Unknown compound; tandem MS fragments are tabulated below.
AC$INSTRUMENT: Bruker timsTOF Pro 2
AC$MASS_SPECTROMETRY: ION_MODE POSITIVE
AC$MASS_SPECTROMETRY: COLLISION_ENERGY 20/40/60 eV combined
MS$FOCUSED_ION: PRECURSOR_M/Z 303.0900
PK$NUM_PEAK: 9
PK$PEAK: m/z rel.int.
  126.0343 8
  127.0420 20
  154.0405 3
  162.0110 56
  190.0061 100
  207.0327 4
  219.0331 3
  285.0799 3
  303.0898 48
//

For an [M+H]+ ion, the uncharged species has mass 303.0900 - 1.0073 = 302.0827 Da.
Of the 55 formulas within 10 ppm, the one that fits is C16H15ClN2O2 (+1.7 ppm, RDBE 10).
The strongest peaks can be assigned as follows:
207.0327 C10H8ClN2O+, loss of C6H8O
190.0061 C10H5ClNO+, loss of C6H11NO
162.0110 C9H5ClN+, loss of C7H11NO2
127.0420 C9H5N+, loss of C7H11ClNO2
126.0343 C9H4N+, loss of C7H12ClNO2
Everything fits O=C(c1cc(Cl)cc2cccnc12)N1CC2CC2(CO)C1, a C16H15ClN2O2 molecule.
